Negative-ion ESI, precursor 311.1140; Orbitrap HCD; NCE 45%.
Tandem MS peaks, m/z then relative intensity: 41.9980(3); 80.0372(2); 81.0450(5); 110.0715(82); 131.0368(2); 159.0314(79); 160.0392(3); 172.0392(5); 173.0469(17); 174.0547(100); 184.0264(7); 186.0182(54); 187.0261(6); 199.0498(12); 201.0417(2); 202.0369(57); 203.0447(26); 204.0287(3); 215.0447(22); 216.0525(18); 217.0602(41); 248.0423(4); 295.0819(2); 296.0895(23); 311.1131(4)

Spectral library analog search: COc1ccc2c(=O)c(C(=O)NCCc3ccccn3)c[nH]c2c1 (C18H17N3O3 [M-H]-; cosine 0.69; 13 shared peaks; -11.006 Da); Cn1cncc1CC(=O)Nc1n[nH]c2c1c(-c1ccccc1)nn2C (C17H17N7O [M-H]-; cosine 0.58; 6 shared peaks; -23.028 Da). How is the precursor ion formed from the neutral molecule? [M-H]-. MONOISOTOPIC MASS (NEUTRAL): 312.1222. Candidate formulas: C13H20ClF3N2O (-1.1 ppm), C15H20O7 (+1.2 ppm), C16H24O2S2 (-1.6 ppm), C12H21FO8 (-2.5 ppm), C16H16N4O3 (-3.1 ppm); 21 CHNOPSFCl formulas within 5 ppm. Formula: C16H16N4O3. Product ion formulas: 296.0895 C15H12N4O3-, 217.0602 C11H9N2O3-, 216.0525 C11H8N2O3-, 215.0447 C11H7N2O3-, 203.0447 C10H7N2O3-, 202.0369 C10H6N2O3-, 199.0498 C11H7N2O2-, 110.0715 C5H8N3-. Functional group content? amide, methoxy, benzene ring, pyridine, imidazole. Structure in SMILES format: COc1ccc2c(=O)c(C(=O)NCCc3cnc[nH]3)c[nH]c2c1.
